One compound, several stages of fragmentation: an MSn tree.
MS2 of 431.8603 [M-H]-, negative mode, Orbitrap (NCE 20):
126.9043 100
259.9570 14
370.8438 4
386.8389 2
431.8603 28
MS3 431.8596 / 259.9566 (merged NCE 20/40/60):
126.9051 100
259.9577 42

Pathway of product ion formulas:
C9H8I2NO3-, minus CHIO2 gives C8H7INO-
1. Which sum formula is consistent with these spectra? C9H9I2NO3
2. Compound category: Organic acids and derivatives > Carboxylic acids and derivatives
3. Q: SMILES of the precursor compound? NC(Cc1cc(I)c(O)c(I)c1)C(=O)O
4. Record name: 3,5-Diiodo-L-tyrosine
5. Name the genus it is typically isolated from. Homo
